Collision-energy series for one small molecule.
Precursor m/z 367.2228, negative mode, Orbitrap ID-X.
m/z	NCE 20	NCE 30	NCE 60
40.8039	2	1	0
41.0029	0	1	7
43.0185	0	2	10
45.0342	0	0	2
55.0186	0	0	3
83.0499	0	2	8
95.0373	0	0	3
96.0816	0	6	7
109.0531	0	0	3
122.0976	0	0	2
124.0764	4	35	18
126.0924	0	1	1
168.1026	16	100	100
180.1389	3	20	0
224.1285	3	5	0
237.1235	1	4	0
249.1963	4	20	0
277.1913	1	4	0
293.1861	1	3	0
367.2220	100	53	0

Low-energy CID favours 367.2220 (C19H31N2O5-), whereas high-energy CID favours 168.1026 (C9H14NO2-).
What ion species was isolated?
[M-H]-
Top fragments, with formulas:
249.1963 C15H25N2O-; 180.1389 C11H18NO-; 168.1026 C9H14NO2-; 124.0764 C7H10NO-
Molecular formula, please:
C19H32N2O5
To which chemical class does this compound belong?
Organic acids and derivatives > Carboxylic acids and derivatives > Amino acids, peptides, and analogues
Title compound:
Perindopril
Candidate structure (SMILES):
CCCC(NC(C)C(=O)N1C(C(=O)O)CC2CCCCC21)C(=O)OCC
